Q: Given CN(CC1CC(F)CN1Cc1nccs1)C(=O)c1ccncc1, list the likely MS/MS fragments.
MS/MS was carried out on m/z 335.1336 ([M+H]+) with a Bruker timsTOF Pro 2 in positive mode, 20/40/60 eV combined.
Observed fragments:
mz,Intensity,Ion
78.0344,14,C5H4N+
80.0500,5,C5H6N+
86.0065,4,
94.0656,36,C6H8N+
98.0063,28,C4H4NS+
106.0291,28,C6H4NO+
112.0219,4,C5H6NS+
114.0718,35,C6H9FN+
119.0608,21,C7H7N2+
177.0486,15,C9H9N2S+
179.0640,7,C9H11N2S+
199.0704,28,C9H12FN2S+
201.1028,3,C12H13N2O+
207.0932,23,C11H12FN2O+
220.1249,3,C12H15FN3+
221.1129,2,
230.1294,4,C13H16N3O+
250.1354,48,C13H17FN3O+
315.1283,4,C16H19N4OS+
335.1343,100,C16H20FN4OS+
